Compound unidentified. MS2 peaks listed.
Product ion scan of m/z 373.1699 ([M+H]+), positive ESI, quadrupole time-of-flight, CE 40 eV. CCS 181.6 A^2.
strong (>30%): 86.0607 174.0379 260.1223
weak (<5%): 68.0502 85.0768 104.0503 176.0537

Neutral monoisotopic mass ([M+H]+): 373.1699 - 1.0073 = 372.1626 Da
Of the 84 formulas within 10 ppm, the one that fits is C19H24N4O2S (+1.7 ppm, RDBE 10).
Assign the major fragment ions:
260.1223 C14H18N3S+, loss of C5H7NO2
176.0537 C10H10NS+, loss of C9H15N3O2
174.0379 C10H8NS+, loss of C9H17N3O2
86.0607 C4H8NO+, loss of C15H17N3OS
Substructures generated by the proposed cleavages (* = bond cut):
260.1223 *N1CCN(Cc2csc(-c3ccccc3)n2)CC1
176.0537 *Cc1csc(-c2ccccc2)n1
174.0379 *Cc1csc(-c2ccccc2)n1
86.0607 *C1CC(O)CN1
The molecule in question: 5-{4-[(2-phenyl-1,3-thiazol-4-yl)methyl]piperazine-1-carbonyl}pyrrolidin-3-ol (C19H24N4O2S), SMILES O=C(C1CC(O)CN1)N1CCN(Cc2csc(-c3ccccc3)n2)CC1.
